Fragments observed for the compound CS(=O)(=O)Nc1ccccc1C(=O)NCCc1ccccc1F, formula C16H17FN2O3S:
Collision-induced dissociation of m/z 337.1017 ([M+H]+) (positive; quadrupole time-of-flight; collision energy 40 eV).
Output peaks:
123.061 100%
119.037 96%
120.045 92%
198.023 71%
105.057 48%
134.060 38%
133.053 23%
132.045 22%
103.054 19%
104.050 17%
136.064 14%
140.088 10%
149.047 10%
92.026 9%
116.050 7%
150.001 6%
200.019 5%
77.038 4%
91.054 4%
92.050 4%
